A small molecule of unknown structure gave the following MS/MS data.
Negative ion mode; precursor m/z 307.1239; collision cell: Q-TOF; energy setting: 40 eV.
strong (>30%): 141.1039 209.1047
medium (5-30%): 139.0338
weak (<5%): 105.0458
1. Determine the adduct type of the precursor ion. [M-H]-
2. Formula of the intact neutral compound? C14H20N4O2S
3. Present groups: amide, urea, piperidine, thiazole
4. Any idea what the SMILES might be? NC(=O)CC1CCN(C(=O)Nc2nc(C3CC3)cs2)CC1
5. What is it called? 4-(carbamoylmethyl)-N-(4-cyclopropyl-1,3-thiazol-2-yl)piperidine-1-carboxamide
